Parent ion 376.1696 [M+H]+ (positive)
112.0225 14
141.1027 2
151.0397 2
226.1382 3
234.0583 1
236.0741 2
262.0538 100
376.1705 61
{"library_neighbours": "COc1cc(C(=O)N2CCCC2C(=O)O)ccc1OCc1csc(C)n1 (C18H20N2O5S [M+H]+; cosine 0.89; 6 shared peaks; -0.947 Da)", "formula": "C19H25N3O3S", "smiles": "CNCC1CCN(C(=O)c2ccc(OCc3csc(C)n3)c(OC)c2)C1", "instrument": "Bruker timsTOF Pro 2", "collision_energy": "20 eV", "ccs": "200.7"}
